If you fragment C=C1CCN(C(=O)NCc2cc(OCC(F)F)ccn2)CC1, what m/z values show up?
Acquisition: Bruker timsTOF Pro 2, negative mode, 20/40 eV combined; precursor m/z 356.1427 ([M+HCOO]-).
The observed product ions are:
145.0382 = 11
148.0275 = 8
193.0438 = 9
194.0468 = 11
226.0626 = 13
231.0798 = 12
286.0799 = 11
288.0805 = 19
310.1358 = 100
CCS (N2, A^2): 190.3
